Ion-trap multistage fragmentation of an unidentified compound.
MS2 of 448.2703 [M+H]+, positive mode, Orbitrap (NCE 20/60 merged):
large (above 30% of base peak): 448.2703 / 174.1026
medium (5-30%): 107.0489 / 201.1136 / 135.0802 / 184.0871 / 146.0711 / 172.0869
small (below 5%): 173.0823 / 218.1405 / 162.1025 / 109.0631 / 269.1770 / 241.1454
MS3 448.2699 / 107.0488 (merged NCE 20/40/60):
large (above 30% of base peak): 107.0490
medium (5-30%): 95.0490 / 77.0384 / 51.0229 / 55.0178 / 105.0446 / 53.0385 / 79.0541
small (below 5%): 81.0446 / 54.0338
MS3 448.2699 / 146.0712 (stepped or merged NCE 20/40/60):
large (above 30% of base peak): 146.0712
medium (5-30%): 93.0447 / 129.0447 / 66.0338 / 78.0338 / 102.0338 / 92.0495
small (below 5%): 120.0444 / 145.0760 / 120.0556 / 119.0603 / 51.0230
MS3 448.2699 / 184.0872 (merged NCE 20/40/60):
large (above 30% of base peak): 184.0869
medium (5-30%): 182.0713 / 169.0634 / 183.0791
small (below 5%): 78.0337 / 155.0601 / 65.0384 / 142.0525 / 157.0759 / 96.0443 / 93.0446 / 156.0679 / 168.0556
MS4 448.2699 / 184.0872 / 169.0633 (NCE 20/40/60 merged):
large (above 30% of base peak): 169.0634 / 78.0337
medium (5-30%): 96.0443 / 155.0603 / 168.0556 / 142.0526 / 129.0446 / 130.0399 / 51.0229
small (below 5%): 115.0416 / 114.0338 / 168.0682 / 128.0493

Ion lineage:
C26H34N5O2+, minus C19H27N5O gives C7H7O+
C26H34N5O2+, minus C18H26N2O2 gives C8H8N3+
C26H34N5O2+, minus C15H24N2O2 gives C11H10N3+, minus CH3 gives C10H7N3+
Q: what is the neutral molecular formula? C26H33N5O2. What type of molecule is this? Benzene and substituted derivatives. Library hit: 1-[3'-(CYCLOPENTYLAMINO)-1'H-SPIRO[PIPERIDINE-4,2'-PYRIDO[2,3-B]PYRAZIN]-1-YL]-2-(4-ETHOXYPHENYL)ETHAN-1-ONE. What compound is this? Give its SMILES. CCOc1ccc(CC(=O)N2CCC3(CC2)Nc2cccnc2N=C3NC2CCCC2)cc1.
